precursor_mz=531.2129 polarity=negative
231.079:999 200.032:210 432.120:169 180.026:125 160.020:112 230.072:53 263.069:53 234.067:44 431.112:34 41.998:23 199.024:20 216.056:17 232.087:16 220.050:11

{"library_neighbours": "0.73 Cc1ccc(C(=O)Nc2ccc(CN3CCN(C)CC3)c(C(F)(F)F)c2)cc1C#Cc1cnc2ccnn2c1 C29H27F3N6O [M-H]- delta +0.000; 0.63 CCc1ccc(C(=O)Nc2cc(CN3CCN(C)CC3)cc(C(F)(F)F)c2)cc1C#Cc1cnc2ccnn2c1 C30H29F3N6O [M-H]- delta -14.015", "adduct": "[M-H]-", "formula": "C29H27F3N6O", "smiles": "Cc1ccc(C(=O)Nc2ccc(CN3CCN(C)CC3)c(C(F)(F)F)c2)cc1C#Cc1cnc2cccnn12", "name": "Ponatinib", "instrument": "Orbitrap ID-X", "collision_energy": "60% (normalized)"}
